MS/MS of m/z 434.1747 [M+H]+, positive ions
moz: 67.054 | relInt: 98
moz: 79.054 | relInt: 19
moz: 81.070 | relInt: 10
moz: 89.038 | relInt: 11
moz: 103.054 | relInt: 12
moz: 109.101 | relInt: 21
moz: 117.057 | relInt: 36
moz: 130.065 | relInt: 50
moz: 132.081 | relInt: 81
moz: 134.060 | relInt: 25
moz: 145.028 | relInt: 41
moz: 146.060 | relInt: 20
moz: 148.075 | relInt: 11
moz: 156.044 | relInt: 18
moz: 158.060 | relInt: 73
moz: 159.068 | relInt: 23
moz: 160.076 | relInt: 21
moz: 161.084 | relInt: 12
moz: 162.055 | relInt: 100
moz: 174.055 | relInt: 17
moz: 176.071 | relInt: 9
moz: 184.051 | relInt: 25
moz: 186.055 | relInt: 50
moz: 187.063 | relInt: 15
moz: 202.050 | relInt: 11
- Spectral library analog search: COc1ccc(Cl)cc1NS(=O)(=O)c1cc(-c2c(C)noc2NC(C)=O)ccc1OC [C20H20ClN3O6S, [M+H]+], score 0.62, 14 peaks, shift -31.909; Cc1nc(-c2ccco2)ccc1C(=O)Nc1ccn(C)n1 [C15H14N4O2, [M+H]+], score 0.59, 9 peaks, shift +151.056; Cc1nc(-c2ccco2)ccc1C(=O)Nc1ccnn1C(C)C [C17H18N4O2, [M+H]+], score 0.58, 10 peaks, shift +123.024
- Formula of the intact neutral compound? C21H27N3O5S
- Which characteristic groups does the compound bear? amide, methoxy, sulfonamide, benzene ring
- Assigned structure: c1(OC)ccc(-c2c(C)noc2NC(C)=O)cc1S(=O)(=O)NCCC1=CCCCC1
- Annotated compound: N-[4-(3-{[2-(CYCLOHEX-1-EN-1-YL)ETHYL]SULFAMOYL}-4-METHOXYPHENYL)-3-METHYL-1,2-OXAZOL-5-YL]ACETAMIDE
- MS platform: Orbitrap ID-X
- Energy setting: NCE 60
